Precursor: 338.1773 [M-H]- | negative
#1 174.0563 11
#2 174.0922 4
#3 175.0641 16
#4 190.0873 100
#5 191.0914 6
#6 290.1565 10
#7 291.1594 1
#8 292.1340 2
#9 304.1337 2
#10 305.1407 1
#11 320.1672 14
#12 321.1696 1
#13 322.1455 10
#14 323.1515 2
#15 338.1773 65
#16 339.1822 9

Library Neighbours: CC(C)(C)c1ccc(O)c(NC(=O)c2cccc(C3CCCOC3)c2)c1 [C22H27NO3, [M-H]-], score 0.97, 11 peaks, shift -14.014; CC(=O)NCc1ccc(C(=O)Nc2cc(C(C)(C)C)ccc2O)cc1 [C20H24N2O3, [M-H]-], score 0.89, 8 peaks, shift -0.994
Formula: C21H25NO3
Smiles: c1cc(C(=O)Nc2cc(C(C)(C)C)ccc2O)cc(C2CCOC2)c1
Name: N-(5-tert-butyl-2-hydroxyphenyl)-3-(oxolan-3-yl)benzamide
Instrument: Bruker timsTOF Pro 2
Collision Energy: 40 eV
Ccs: 196.3
